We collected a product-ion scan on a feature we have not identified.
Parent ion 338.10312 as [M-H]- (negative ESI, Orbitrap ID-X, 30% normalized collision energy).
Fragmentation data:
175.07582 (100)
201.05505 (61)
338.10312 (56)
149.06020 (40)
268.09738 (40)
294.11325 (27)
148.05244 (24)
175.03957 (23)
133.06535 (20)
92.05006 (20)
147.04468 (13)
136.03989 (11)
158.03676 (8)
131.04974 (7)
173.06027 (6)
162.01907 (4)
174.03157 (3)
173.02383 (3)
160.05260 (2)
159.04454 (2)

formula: C19H17NO5
smiles: C1C(C(=O)Nc2ccc(C(=O)O)cc2)C1c1ccc2c(c1)OCCO2
